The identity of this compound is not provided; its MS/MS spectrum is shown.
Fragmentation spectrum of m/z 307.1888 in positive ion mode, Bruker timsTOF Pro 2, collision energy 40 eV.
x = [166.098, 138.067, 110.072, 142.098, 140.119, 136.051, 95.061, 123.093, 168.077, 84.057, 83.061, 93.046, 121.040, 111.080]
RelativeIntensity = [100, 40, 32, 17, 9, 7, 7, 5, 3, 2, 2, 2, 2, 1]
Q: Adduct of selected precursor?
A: [M+H]+
Q: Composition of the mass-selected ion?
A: C14H23N6O2+
Q: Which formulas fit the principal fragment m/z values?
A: 166.098 C8H12N3O+, 138.067 C6H8N3O+, 110.072 C5H8N3+
Q: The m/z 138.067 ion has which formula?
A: C6H8N3O+
Q: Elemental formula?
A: C14H22N6O2
Q: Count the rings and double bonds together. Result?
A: 7
Q: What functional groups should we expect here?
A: methoxy, urea, pyrazole
Q: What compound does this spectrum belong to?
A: 3-(1-ethyl-3,5-dimethyl-1H-pyrazol-4-yl)-1-[1-(2-methoxyethyl)-1H-pyrazol-3-yl]urea
Q: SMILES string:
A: CCn1nc(C)c(NC(=O)Nc2ccn(CCOC)n2)c1C
